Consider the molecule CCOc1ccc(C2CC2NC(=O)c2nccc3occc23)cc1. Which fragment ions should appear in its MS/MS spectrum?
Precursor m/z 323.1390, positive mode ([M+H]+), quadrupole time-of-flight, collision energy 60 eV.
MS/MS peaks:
Minor: [63.0234; 93.0704; 115.0549; 131.0500; 148.0765]
Moderate: [77.0389; 79.0545; 90.0345; 91.0551; 103.0550; 105.0707; 121.0657; 133.0653]
Major: [107.0499; 118.0296]
